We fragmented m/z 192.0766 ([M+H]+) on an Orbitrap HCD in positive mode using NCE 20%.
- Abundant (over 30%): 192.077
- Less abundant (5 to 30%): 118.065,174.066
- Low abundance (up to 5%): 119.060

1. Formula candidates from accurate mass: C9H9N3O2 (-0.8 ppm)
2. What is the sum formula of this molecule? C9H9N3O2
3. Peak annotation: 174.066 C9H8N3O+
4. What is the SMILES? Cn1ccc(-c2cc(C(=O)O)[nH]n2)c1
